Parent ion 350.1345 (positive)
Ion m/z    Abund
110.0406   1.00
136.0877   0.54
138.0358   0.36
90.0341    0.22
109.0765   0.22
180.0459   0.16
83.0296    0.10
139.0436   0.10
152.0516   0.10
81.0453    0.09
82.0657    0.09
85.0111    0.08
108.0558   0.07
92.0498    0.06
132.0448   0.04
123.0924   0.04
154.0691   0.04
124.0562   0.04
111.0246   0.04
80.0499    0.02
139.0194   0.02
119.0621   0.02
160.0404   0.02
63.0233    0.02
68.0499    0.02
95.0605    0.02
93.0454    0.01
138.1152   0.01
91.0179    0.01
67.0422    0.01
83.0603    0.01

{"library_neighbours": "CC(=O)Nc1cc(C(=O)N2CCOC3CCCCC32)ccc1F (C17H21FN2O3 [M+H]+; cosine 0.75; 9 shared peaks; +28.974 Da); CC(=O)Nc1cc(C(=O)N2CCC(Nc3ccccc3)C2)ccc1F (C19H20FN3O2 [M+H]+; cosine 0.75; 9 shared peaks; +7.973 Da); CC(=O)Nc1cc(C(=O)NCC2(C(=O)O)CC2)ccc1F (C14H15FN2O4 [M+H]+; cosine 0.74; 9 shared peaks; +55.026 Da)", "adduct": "[M+H]+", "formula": "C17H20FN3O2S", "fragments": "180.0459 C9H7FNO2+, 152.0516 C8H7FNO+, 139.0436 C7H6FNO+, 138.0358 C7H5FNO+, 132.0448 C8H6NO+, 110.0406 C6H5FN+, 92.0498 C6H6N+, 90.0341 C6H4N+", "smiles": "CC(=O)Nc1cc(C(=O)NCCc2csc(C(C)C)n2)ccc1F", "instrument": "Bruker timsTOF Pro 2", "collision_energy": "60 eV", "ccs": "185.7"}
